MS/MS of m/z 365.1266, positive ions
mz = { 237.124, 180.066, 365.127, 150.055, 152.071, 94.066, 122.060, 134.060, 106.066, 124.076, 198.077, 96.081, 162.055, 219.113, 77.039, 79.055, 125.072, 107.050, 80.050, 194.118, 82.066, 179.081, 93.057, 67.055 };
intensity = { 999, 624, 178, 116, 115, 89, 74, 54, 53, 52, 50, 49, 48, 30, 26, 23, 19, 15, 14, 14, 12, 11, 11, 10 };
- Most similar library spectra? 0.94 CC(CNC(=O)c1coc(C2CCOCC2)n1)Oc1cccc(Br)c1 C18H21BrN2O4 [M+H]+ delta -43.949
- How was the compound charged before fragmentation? [M+H]+
- Formula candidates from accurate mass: C18H27Cl2FS (-0.4 ppm), C18H21ClN2O4 (+0.9 ppm), C13H22Cl2N6O2 (+3.3 ppm), C11H26ClN2O7P (+7.4 ppm), C22H21O3P (-9.6 ppm); 112 CHNOPSFCl formulas within 10 ppm
- What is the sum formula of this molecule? C18H21ClN2O4
- Structure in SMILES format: CC(CNC(=O)c1coc(C2CCOCC2)n1)Oc1ccc(Cl)cc1
- Which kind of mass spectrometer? Bruker timsTOF Pro 2
- Collision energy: 20/40/60 eV combined
- CCS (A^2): 195.4
